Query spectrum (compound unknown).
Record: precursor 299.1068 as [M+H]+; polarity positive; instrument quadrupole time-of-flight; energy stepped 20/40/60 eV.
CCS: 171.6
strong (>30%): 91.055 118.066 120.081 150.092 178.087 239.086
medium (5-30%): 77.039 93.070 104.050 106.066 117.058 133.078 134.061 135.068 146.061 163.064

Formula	C13H18N2O4S
Smiles	C1CC1NS(=O)(=O)c1cccc(NCC(=O)OC)c1C
